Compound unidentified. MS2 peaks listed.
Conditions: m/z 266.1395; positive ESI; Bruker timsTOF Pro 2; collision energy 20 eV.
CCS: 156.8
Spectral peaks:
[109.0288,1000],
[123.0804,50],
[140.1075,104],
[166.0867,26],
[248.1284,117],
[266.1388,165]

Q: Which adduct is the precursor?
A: [M+H]+
Q: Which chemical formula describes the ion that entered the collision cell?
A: C14H20NO4+
Q: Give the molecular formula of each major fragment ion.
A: 248.1284 C14H18NO3+, 140.1075 C8H14NO+, 109.0288 C6H5O2+
Q: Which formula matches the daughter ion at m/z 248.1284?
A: C14H18NO3+
Q: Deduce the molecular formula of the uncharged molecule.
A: C14H19NO4
Q: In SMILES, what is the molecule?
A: C1CCC(CCC(=O)O)N(C(=O)c2occc2C)C1
Q: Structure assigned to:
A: 3-[1-(3-methylfuran-2-carbonyl)piperidin-2-yl]propanoic acid
